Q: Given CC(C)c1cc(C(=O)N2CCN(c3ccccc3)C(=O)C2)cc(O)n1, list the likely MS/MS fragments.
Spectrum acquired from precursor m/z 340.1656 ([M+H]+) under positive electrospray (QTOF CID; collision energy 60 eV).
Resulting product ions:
m/z 77.039,"100" C6H5+ | 81.071,"23" | 91.055,"87" C7H7+ | 93.057,"46" C6H7N+ | 93.070,"41" | 106.065,"26" C7H8N+ | 108.082,"44" C7H10N+ | 117.057,"26" C8H7N+ | 118.065,"44" C8H8N+ | 120.081,"19" C8H10N+ | 132.081,"16" C9H10N+ | 136.077,"39" C8H10NO+
